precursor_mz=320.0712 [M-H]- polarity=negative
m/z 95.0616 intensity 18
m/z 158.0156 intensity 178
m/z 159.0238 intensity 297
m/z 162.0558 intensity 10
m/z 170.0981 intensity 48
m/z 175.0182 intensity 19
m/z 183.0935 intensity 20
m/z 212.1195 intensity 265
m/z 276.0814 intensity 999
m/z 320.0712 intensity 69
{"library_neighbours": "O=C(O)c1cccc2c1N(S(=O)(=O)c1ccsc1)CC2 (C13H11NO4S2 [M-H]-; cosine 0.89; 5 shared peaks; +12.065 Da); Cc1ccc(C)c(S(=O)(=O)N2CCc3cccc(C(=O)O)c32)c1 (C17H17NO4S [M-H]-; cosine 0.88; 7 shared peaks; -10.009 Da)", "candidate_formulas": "C14H15N3O4S (+0.5 ppm), C10H19F3NO3PS (+2.9 ppm), C9H10F3N7O3 (-3.9 ppm), C11H14ClF2N5O2 (-6.0 ppm), C14H12FN3O5 (+7.4 ppm); 72 CHNOPSFCl formulas within 10 ppm", "formula": "C14H15N3O4S", "precursor_ion": "C14H14N3O4S-", "neutral_losses": "CO2 (carbon dioxide) to 276.0814", "smiles": "Cc1c(S(=O)(=O)N2CCc3cccc(C(=O)O)c32)cnn1C", "instrument": "Bruker timsTOF Pro 2", "collision_energy": "20 eV", "ccs": "175.8"}
